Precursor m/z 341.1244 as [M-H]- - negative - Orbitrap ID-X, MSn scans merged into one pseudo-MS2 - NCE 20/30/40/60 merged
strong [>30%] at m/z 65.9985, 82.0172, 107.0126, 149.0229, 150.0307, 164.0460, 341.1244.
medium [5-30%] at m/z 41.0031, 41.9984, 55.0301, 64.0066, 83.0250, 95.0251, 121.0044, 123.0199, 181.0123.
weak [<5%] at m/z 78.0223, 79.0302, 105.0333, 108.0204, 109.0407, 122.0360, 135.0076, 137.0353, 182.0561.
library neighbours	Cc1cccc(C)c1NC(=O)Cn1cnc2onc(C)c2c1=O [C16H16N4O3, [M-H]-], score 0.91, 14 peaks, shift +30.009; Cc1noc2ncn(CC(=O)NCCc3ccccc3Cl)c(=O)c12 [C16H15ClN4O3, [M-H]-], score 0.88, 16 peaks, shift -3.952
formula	C17H18N4O4
precursor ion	C17H17N4O4-
fragments	164.0460 C7H6N3O2-; 150.0307 C6H4N3O2-; 149.0229 C6H3N3O2-; 121.0044 C5HN2O2-; 107.0126 C4HN3O-
name	N-[(4-ETHOXYPHENYL)METHYL]-2-{3-METHYL-4-OXO-4H,5H-[1,2]OXAZOLO[5,4-D]PYRIMIDIN-5-YL}ACETAMIDE
smiles	CCOc1ccc(CNC(=O)Cn2cnc3onc(C)c3c2=O)cc1
